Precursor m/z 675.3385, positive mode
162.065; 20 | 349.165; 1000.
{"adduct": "[2M+Na]+", "formula": "C18H22N4O2", "smiles": "Cc1ccc(N2CCCC(NC(=O)c3cc(C)n(C)n3)C2=O)cc1", "instrument": "Bruker timsTOF Pro 2", "collision_energy": "60 eV", "ccs": "263.9"}
